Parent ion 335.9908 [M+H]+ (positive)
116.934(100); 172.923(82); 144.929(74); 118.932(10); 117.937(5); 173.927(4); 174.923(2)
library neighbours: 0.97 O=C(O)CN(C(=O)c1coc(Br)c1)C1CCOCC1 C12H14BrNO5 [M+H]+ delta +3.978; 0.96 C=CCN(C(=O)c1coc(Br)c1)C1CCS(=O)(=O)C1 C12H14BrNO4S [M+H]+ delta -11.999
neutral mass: 334.9827
formula: C11H14BrNO4S
precursor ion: C11H15BrNO4S+
fragments: 172.923 C5H2BrO2+, 144.929 C4H2BrO+, 116.934 C3H2Br+
groups: amide; sulfone; furan; aryl bromide
smiles: CC1CCN(C(=O)c2coc(Br)c2)CCS1(=O)=O
instrument: Bruker timsTOF Pro 2
collision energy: 60 eV
ccs: 164.2
